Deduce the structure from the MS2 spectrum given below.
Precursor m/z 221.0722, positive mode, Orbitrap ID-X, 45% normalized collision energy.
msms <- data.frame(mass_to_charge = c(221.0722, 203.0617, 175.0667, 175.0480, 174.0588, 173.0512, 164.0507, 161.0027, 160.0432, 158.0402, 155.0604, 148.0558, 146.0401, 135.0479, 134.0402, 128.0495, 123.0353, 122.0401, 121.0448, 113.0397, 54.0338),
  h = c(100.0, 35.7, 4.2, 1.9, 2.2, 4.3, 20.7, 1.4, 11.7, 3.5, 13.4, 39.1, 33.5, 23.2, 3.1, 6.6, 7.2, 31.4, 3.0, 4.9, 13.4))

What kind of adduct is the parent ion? [M+H]+. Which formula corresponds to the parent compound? C11H9FN2O2. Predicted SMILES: Cc1cn(-c2ccc(F)cc2)nc1C(=O)O. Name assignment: 1-(4-fluorophenyl)-4-methyl-1H-pyrazole-3-carboxylic acid.
